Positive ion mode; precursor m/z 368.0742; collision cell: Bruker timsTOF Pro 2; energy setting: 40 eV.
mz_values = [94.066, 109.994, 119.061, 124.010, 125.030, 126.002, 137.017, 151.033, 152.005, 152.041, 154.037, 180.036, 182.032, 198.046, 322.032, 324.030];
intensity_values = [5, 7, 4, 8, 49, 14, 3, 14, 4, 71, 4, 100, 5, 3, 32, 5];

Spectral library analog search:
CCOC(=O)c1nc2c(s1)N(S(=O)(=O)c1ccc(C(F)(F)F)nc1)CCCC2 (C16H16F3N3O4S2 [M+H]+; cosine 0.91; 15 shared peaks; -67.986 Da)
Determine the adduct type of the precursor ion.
[M+H]+
What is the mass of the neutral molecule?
367.0660
Candidate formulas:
C21H7F2N5 (-0.1 ppm), C13H22NO5PS2 (-2.1 ppm), C15H17N3O4S2 (+2.4 ppm), C16H13F3N3O2P (-7.7 ppm), C13H16F3N3O2S2 (+9.0 ppm); 138 CHNOPSFCl formulas within 10 ppm
Give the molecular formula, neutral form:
C15H17N3O4S2
What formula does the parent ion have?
C15H18N3O4S2+
How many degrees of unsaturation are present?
9
Predicted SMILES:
CCOC(=O)c1nc2c(s1)N(S(=O)(=O)c1cccnc1)CCCC2
Identify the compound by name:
ethyl 4-(pyridine-3-sulfonyl)-4H,5H,6H,7H,8H-[1,3]thiazolo[5,4-b]azepine-2-carboxylate
